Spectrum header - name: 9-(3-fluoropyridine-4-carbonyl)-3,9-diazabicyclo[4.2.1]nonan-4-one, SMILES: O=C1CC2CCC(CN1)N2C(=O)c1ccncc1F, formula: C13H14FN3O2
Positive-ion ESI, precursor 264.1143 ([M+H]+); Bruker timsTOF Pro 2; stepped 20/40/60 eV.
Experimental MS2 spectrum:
(79.055 2.3)
(80.051 3.7)
(82.066 7.2)
(96.025 2.4)
(97.033 5.8)
(98.041 19.7)
(124.020 7.1)
(125.072 13.3)
(141.047 2.4)
(222.104 8.5)
(246.104 4.1)
(247.090 3.0)
(264.116 100.0)
CCS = 160.6
